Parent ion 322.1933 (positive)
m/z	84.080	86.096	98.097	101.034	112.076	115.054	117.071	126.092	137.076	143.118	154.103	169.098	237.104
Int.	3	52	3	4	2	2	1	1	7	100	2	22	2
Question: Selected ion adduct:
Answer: [M+H]+
Question: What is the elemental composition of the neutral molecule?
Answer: C17H24FN3O2
Question: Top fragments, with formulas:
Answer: 169.098 C8H13N2O2+; 143.118 C7H15N2O+; 137.076 C9H10F+; 101.034 C3H5N2O2+; 86.096 C5H12N+
Question: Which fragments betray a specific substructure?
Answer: 84.080 = tetrahydropyridinium (piperidine type)
Question: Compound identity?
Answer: 3-[2-(4-fluoro-2-methylphenyl)ethyl]-1-[2-oxo-2-(piperidin-1-yl)ethyl]urea
Question: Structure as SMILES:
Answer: Cc1cc(F)ccc1CCNC(=O)NCC(=O)N1CCCCC1
Question: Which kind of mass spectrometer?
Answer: Bruker timsTOF Pro 2
Question: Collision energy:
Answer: stepped 20/40/60 eV
Question: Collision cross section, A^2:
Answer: 169.6
